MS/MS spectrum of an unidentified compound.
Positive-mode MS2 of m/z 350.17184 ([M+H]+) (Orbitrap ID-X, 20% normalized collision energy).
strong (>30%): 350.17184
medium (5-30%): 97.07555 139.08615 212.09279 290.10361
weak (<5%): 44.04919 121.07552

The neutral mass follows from [M+H]+ as 350.17184 - 1.0073 = 349.1646 Da.
25 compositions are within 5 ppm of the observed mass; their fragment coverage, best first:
C10H23N9O3S +0.3 ppm, 100%
C18H19N7O -1.6 ppm, 100%
C17H23N3O5 +2.3 ppm, 100%
Coverage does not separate C18H19N7O from C17H23N3O5; the formula is C18H19N7O (-1.6 ppm, RDBE 13).
Interpretation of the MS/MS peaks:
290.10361 C16H12N5O+, loss of C2H8N2
212.09279 C11H10N5+, loss of C7H10N2O
139.08615 C7H11N2O+, loss of C11H9N5
97.07555 C5H9N2+, loss of C13H11N5O
These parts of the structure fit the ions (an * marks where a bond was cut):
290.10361 *C(=O)CC1(*)CN(c2ncnc3c2cnn3-c2ccccc2)C1
212.09279 *N(*)c1ncnc2c1cnn2-c1ccccc1
139.08615 *CC1(C*)CC(=O)NCCN1
Everything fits O=C1CC2(CN(c3ncnc4c3cnn4-c3ccccc3)C2)NCCN1, a C18H19N7O molecule.
